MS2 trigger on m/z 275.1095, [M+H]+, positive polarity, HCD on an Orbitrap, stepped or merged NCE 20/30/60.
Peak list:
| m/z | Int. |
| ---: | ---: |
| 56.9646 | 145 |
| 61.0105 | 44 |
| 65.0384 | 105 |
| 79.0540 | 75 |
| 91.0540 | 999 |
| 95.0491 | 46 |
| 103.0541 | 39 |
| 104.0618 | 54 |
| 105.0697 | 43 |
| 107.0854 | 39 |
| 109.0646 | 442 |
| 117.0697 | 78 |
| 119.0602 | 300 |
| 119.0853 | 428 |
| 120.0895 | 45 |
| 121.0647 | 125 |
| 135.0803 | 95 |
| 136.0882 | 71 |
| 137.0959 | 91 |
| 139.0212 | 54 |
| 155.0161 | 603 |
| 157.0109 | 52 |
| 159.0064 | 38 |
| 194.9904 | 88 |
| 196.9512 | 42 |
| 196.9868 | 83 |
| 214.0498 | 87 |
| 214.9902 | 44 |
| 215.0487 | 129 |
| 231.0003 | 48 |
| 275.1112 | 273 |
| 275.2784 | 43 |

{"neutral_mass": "274.1028", "precursor_ion": "C16H19O2S+", "fragments": "155.0161 C7H7O2S+, 139.0212 C7H7OS+, 119.0853 C9H11+, 117.0697 C9H9+, 105.0697 C8H9+, 104.0618 C8H8+, 91.0540 C7H7+, 79.0540 C6H7+", "formula": "C16H18O2S", "rdbe": "8", "class": "Toluenes", "groups": "sulfone, benzene ring", "smiles": "Cc1ccc(S(=O)(=O)c2c(C)cc(C)cc2C)cc1"}
